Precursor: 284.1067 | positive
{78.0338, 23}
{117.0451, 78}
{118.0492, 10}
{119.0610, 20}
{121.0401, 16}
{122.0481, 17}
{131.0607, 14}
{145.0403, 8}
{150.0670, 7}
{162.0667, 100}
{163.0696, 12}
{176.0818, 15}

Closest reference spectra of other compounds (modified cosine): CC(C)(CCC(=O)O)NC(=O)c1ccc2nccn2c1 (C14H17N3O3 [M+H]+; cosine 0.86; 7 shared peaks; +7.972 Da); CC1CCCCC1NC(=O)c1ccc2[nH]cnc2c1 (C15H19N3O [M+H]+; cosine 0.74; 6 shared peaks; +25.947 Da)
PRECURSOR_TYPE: [M+H]+
Formulas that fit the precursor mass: C12H17N3O3S (+1.3 ppm), C11H19ClFNO4 (+2.7 ppm), C9H19Cl2N5O (+9.7 ppm), C10H16F3N3OS (+9.9 ppm); 31 CHNOPSFCl formulas within 10 ppm
Based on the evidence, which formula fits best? C12H17N3O3S
Determine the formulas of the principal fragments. 176.0818 C9H10N3O+; 162.0667 C8H8N3O+; 131.0607 C8H7N2+; 122.0481 C6H6N2O+; 121.0401 C6H5N2O+; 119.0610 C7H7N2+; 117.0451 C7H5N2+; 78.0338 C5H4N+
Double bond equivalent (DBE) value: 6
Groups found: amide, sulfone, pyridine
What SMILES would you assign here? CC1CN(c2ccc(C(N)=O)cn2)CC(C)S1(=O)=O
MS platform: Bruker timsTOF Pro 2
CE: 60 eV
CCS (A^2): 167.3
